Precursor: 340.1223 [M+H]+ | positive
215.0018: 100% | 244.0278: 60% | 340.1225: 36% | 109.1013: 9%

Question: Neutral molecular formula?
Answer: C16H21NO5S
Question: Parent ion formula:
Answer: C16H22NO5S+
Question: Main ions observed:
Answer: 244.0278 C9H10NO5S+, 215.0018 C8H7O5S+, 109.1013 C8H13+
Question: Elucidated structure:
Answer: O=C(O)COc1ccc(S(=O)(=O)N2CCC3CCCCC32)cc1
Question: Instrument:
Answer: Bruker timsTOF Pro 2
Question: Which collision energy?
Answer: 20 eV
